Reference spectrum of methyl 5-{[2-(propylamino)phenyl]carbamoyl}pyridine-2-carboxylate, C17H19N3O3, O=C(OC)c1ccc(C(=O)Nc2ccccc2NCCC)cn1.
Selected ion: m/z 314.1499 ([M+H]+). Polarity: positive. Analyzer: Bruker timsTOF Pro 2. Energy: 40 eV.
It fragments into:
78.0342 75
92.0498 3
94.0653 3
106.0292 52
119.0609 12
121.0764 30
122.0600 4
136.0396 61
149.1079 2
150.1152 7
164.0347 100
194.0717 18
212.0824 9
225.0900 2
254.0923 36
267.0998 2
CCS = 180.8
